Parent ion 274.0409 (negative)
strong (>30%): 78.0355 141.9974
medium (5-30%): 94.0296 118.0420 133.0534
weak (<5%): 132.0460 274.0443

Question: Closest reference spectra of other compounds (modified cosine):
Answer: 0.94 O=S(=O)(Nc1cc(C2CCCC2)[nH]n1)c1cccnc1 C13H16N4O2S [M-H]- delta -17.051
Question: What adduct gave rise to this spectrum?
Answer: [M-H]-
Question: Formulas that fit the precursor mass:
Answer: C12H15Cl2NO2 (+0.7 ppm), C11H9N5O2S (+1.7 ppm), C5H15Cl2N7S (-1.8 ppm), C8H16ClFNO4P (-2.8 ppm), C10H13NO6S (+6.6 ppm); 36 CHNOPSFCl formulas within 10 ppm
Question: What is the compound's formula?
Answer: C11H9N5O2S
Question: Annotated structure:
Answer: O=S(=O)(Nc1nc2ccccn2n1)c1cccnc1
Question: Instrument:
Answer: Bruker timsTOF Pro 2
Question: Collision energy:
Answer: 40 eV
Question: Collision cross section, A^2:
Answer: 159.3
